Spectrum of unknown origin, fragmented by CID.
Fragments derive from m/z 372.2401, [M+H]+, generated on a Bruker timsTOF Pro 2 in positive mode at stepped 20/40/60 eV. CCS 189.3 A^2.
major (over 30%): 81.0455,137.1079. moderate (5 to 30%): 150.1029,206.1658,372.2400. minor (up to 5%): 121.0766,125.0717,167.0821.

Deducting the [M+H]+ adduct from the precursor gives 372.2401 - 1.0073 = 371.2328 Da.
Elemental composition C20H29N5O2 (+1.9 ppm, RDBE 9), picked from 30 formulas within 10 ppm.
Interpreting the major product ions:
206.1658 C12H20N3+, loss of C8H10N2O2
150.1029 C8H12N3+, loss of C12H18N2O2
137.1079 C8H13N2+, loss of C12H17N3O2
81.0455 C4H5N2+, loss of C16H25N3O2
Annotated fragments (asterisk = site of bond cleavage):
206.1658 *C1CCN(Cc2cnn(C(C)(C)C)c2)C1
137.1079 *Cc1cnn(C(C)(C)C)c1
81.0455 *Cc1cnn(*)c1
Compound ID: N-{[4-({1-[(1-tert-butyl-1H-pyrazol-4-yl)methyl]pyrrolidin-3-yl}oxy)pyridin-2-yl]methyl}acetamide; molecular formula C20H29N5O2; SMILES CC(=O)NCc1cc(OC2CCN(Cc3cnn(C(C)(C)C)c3)C2)ccn1
